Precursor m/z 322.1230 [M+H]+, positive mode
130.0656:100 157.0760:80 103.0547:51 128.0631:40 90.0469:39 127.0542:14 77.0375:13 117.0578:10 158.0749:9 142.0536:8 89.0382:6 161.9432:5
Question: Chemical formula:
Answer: C15H19N3O3S
Question: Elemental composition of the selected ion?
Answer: C15H20N3O3S+
Question: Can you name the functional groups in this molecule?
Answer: amide; sulfone; benzene ring; pyrazole
Question: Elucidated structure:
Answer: CC(C(=O)N(C)C)S(=O)(=O)Cc1ccc(-n2cccn2)cc1
Question: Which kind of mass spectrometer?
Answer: Bruker timsTOF Pro 2
Question: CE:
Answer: 60 eV
Question: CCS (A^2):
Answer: 248.8
